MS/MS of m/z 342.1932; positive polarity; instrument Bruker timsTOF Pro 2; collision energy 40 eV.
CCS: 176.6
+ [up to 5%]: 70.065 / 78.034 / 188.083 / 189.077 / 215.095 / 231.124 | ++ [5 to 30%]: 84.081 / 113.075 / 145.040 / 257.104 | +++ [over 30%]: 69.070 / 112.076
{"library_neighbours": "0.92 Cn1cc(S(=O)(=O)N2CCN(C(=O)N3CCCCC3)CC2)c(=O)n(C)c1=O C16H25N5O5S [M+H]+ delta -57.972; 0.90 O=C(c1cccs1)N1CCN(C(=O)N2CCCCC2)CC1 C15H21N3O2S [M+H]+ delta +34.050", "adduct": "[M+H]+", "candidate_formulas": "C15H32FNO2S2 (+0.2 ppm), C18H23N5O2 (+2.2 ppm), C18H31NOS2 (+3.6 ppm), C16H33Cl2NO2 (-8.5 ppm); 32 CHNOPSFCl formulas within 10 ppm", "formula": "C18H23N5O2", "fragments": "145.040 C8H5N2O+; 112.076 C6H10NO+; 69.070 C5H9+", "diagnostic_ions": "84.081 = tetrahydropyridinium (piperidine type)", "smiles": "O=C(N1CCCCC1)N1CCN(c2cc(=O)n3ccccc3n2)CC1", "name": "2-[4-(piperidine-1-carbonyl)piperazin-1-yl]-4H-pyrido[1,2-a]pyrimidin-4-one"}
